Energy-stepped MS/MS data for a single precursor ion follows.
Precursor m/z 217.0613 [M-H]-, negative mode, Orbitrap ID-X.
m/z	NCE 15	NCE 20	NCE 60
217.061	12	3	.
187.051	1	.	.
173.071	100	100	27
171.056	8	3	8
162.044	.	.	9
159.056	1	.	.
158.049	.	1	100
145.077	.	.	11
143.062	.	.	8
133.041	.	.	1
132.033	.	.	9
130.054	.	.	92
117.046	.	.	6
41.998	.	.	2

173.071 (C10H9N2O-) is most intense at low collision energy but is overtaken by 158.049 (C9H6N2O-) at high collision energy.
- Annotate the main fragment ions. 173.071 C10H9N2O-; 158.049 C9H6N2O-; 145.077 C9H9N2-; 130.054 C8H6N2-
- Formula: C11H10N2O3
- Write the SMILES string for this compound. O=C(O)CCc1nc2ccccc2[nH]c1=O
